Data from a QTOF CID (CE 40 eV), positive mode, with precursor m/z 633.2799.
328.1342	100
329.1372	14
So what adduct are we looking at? [2M+Na]+
Calc. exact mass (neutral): 305.1449
Formula: C17H23NO2S
Any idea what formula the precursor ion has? C34H46N2NaO4S2+
